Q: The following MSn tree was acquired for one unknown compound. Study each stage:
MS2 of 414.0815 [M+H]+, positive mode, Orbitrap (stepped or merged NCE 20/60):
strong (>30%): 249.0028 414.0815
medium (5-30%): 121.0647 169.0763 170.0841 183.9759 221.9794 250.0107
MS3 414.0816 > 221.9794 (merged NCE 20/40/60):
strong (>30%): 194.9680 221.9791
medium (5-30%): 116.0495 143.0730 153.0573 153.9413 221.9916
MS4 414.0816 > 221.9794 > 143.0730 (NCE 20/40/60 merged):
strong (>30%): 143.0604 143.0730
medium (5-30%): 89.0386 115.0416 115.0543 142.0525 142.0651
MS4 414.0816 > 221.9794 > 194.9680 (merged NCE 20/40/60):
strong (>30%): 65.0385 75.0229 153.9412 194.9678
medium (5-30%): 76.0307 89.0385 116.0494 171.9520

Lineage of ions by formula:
C20H21BrN3O2+ -(C11H14NO2)-> C9H7BrN2+ -(CHN)-> C8H6BrN+
formula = C20H20BrN3O2
smiles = O=C(NCCc1ccc(O)cc1)C1CCC2=Nc3ccc(Br)cc3CN21
name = (Rac)-NMDAR antagonist 1
